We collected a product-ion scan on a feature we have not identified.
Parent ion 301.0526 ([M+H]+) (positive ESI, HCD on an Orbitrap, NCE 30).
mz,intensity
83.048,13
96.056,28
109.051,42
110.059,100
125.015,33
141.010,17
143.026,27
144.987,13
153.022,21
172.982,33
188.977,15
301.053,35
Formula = C11H13ClN4O2S
Smiles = Cc1ccc(Cl)cc1S(=O)(=O)NCCc1ncn[nH]1
